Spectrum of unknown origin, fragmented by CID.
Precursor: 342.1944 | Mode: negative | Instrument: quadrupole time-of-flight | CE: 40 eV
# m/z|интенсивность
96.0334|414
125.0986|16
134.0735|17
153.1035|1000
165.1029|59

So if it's [M-H]-, the molecule itself is 342.1944 + 1.0073 = 343.2017 Da.
formula_candidates=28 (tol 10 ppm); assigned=C18H25N5O2; error=+2.5 ppm; rdbe=9
Peak-by-peak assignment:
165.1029 C9H13N2O-, loss of C9H11N3O
153.1035 C8H13N2O-, loss of C10H11N3O
Possible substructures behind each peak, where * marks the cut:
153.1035 *Cc1cc(=O)n(CC(C)C)[nH]1
Result: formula C18H25N5O2, SMILES CC(C)Cn1[nH]c(CC(=O)N2CCCC(c3ncccn3)C2)cc1=O
